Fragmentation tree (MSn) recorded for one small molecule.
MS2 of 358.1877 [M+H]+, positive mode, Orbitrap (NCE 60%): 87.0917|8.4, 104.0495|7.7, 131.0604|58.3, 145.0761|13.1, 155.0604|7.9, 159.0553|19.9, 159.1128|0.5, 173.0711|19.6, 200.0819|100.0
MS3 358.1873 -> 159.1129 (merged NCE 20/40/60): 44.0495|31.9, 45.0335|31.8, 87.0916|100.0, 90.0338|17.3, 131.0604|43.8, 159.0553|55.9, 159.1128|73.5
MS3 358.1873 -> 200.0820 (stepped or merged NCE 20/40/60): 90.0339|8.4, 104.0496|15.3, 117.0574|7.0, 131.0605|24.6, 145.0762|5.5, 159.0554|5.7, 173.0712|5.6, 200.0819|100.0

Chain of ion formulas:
C18H24N5O3+ -(C11H9N3O)-> C7H15N2O2+
C18H24N5O3+ -(C7H14N2O2)-> C11H10N3O+
What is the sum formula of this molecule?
C18H23N5O3
Putative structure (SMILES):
Cc1ccn(-c2ccccc2NC(=O)N2CCN(C(=O)C(C)O)CC2)n1
